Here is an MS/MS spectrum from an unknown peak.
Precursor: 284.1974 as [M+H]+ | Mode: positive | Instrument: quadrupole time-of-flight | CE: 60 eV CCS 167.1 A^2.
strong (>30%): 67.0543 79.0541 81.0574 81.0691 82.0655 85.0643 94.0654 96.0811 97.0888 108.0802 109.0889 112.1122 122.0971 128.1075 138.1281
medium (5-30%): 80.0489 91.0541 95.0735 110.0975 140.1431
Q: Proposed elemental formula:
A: C14H25N3O3
Q: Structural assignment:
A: C1CN(Cc2nc(COC)no2)C(CCC)(COC)C1
